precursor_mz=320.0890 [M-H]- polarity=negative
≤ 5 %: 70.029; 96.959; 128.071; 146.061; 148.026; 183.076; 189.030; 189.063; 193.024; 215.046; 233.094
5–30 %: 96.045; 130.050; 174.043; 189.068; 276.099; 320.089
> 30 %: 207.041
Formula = C14H15N3O6
Fragments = 276.099 C13H14N3O4-, 207.041 C9H7N2O4-, 96.045 C5H6NO-
Groups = carboxylic acid; amide; morpholine; furan
Smiles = C(=O)(CCc1nc(-c2ccco2)no1)N1CCOCC1C(=O)O
Instrument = Bruker timsTOF Pro 2
Collision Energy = stepped 20/40/60 eV
Ccs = 189.7
